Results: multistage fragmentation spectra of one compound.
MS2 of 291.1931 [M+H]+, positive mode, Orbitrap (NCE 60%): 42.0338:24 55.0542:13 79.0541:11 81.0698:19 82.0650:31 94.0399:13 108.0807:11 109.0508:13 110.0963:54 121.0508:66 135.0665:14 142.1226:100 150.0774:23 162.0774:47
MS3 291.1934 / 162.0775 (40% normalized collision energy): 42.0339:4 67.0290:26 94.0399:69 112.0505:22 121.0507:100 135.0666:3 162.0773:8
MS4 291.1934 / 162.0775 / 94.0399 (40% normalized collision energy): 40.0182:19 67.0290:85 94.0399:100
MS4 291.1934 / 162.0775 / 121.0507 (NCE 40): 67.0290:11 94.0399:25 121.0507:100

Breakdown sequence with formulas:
C14H23N6O+, minus C7H15NO gives C7H8N5+, minus C2H3N gives C5H5N4+
Suggest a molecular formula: C14H22N6O. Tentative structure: COCC1(CNc2nccn3c(C)nnc23)CCNCC1.
